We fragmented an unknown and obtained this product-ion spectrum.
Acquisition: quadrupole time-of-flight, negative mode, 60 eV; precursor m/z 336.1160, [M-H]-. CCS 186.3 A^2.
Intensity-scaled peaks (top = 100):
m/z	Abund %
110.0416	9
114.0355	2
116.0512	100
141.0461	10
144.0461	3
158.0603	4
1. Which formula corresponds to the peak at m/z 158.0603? C10H8NO-
2. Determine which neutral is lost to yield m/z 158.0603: C9H7FN2O
3. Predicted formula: C19H16FN3O2
4. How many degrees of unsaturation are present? 13
5. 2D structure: N#CCc1cccc(C(=O)NC2CCN(c3ccccc3F)C2=O)c1
